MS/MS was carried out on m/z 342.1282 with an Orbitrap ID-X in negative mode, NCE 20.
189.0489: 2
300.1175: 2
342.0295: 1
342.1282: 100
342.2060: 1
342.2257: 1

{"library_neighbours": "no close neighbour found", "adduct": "[M-H]-", "formula": "C18H21N3O2S", "smiles": "CC(=O)N1CCC(C(=O)Nc2nc(-c3ccccc3C)cs2)CC1"}
